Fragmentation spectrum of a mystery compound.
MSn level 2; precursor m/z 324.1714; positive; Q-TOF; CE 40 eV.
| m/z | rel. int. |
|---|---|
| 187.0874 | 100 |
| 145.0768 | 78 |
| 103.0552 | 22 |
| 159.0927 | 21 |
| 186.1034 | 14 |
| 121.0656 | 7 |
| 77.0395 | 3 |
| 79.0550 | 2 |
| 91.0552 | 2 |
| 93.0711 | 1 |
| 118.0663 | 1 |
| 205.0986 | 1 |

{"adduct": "[M+H]+", "formula": "C19H21N3O2", "groups": "amide; alcohol; benzene ring; imidazole", "name": "N-(2-hydroxy-1-phenylethyl)-3-(4-methyl-1H-1,3-benzodiazol-2-yl)propanamide", "smiles": "Cc1cccc2[nH]c(CCC(=O)NC(CO)c3ccccc3)nc12"}
